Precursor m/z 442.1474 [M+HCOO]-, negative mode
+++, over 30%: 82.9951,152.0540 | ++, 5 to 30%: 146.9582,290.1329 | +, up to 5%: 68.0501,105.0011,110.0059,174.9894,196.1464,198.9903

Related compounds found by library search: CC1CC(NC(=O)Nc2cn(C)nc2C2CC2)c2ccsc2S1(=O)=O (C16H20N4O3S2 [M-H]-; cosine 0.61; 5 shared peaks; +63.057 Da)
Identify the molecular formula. C18H27N3O3S2
Which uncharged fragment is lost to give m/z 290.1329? C4H8O4S
Moieties: sulfone, tertiary amine, urea, piperidine, thiophene
What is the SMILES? c12ccsc1S(=O)(=O)C(C)CC2NC(=O)NC1CCN(CC(=C)C)CC1
MS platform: Bruker timsTOF Pro 2
Energy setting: 40 eV
CCS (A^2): 209.8
